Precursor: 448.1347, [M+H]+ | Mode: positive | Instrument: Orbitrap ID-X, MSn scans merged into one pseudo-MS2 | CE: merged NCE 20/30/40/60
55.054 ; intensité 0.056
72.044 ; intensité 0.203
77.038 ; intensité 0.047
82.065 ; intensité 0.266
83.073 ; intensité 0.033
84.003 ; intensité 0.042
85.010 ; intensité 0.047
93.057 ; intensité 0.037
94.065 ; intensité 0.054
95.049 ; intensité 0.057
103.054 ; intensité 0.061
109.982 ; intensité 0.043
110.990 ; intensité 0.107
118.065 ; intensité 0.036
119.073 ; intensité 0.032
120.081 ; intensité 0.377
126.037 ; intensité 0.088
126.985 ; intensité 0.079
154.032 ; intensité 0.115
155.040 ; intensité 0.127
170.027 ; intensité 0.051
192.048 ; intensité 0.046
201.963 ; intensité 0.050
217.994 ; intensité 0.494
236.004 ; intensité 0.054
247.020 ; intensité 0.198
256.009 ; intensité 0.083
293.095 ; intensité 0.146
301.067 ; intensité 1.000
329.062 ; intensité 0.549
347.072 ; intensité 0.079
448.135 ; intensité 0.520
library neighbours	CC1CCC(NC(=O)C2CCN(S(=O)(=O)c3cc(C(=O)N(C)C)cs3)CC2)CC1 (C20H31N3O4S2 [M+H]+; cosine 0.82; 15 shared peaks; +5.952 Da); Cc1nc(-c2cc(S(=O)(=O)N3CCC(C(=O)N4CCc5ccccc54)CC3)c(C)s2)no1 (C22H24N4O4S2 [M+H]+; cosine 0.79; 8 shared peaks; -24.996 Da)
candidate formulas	C20H20F2N5O3P (+0.5 ppm), C21H25N3O4S2 (-2.7 ppm), C13H26FN5O7S2 (+3.7 ppm), C16H28ClF6NS2 (+4.1 ppm); 127 CHNOPSFCl formulas within 5 ppm
formula	C21H25N3O4S2
precursor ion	C21H26N3O4S2+
name	5-{[4-(2,3-DIHYDRO-1H-INDOLE-1-CARBONYL)PIPERIDIN-1-YL]SULFONYL}-N,N-DIMETHYLTHIOPHENE-3-CARBOXAMIDE
smiles	CN(C)C(=O)c1csc(S(=O)(=O)N2CCC(C(=O)N3CCc4ccccc43)CC2)c1
